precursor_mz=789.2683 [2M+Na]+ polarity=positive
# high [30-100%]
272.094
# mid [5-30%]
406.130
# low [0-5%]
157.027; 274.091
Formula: C18H25NO6S
Precursor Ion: C36H50N2NaO12S2+
Fragments: 406.130 C18H25NNaO6S+
Smiles: Cc1ccc(O)c(C(=O)OCC(=O)N(CC(C)C)C2CCS(=O)(=O)C2)c1
Instrument: Bruker timsTOF Pro 2
Collision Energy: 60 eV
Ccs: 259.1
